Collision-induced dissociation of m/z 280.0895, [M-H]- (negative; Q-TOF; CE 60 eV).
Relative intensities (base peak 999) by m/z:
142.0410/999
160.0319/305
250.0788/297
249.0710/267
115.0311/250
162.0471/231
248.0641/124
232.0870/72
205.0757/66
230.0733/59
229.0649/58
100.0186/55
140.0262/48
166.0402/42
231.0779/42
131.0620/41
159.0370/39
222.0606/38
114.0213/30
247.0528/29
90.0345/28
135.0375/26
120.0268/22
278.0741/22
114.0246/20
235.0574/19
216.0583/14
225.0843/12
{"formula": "C16H12FN3O", "fragments": "250.0788 C15H9FN3-; 160.0319 C8H3FN3-; 142.0410 C8H4N3-", "smiles": "Fc1cccc2c(Nc3ccc4c(c3)COC4)ncnc12", "name": "N-(1,3-dihydro-2-benzofuran-5-yl)-8-fluoroquinazolin-4-amine"}
